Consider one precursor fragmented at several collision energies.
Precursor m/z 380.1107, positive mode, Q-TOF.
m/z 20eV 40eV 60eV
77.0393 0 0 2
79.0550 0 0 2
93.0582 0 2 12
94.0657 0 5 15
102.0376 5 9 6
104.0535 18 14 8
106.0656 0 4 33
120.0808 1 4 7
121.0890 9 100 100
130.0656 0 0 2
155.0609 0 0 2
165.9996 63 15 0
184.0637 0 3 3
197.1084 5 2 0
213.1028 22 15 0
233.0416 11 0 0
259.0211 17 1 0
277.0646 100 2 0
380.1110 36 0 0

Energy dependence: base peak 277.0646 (C13H13N2O3S+) at low CE -> 121.0890 (C8H11N+) at high CE.
ADDUCT: [M+H]+
FRAGMENTS: 277.0646 C13H13N2O3S+; 233.0416 C8H13N2O2S2+; 213.1028 C13H13N2O+; 165.9996 C4H8NO2S2+; 121.0890 C8H11N+; 106.0656 C7H8N+; 104.0535 C4H10NS+; 94.0657 C6H8N+
FORMULA: C17H21N3O3S2
SMILES: CCc1cccc(NC(=O)c2cc(S(=O)(=O)N3CCSCC3)c[nH]2)c1
